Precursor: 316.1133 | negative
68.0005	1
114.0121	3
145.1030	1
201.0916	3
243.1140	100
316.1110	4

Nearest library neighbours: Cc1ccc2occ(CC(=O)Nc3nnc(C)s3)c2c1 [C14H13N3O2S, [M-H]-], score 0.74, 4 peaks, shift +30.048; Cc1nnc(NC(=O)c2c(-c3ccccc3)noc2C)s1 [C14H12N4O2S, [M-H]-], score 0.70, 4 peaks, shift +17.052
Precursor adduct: [M-H]-
Calc. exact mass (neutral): 317.1198
Possible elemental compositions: C24H15N (+0.4 ppm), C16H19N3O2S (+2.5 ppm), C8H15F4N7O2 (-5.5 ppm), C17H20NO3P (+7.9 ppm); 49 CHNOPSFCl formulas within 10 ppm
What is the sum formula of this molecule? C16H19N3O2S
Functional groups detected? amide, benzene ring
Compound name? N-(5-methyl-1,3,4-thiadiazol-2-yl)-4-(2-methylphenyl)oxane-4-carboxamide
Proposed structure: Cc1nnc(NC(=O)C2(c3ccccc3C)CCOCC2)s1
Instrument: Bruker timsTOF Pro 2
Which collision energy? 40 eV
Collision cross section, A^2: 187.1
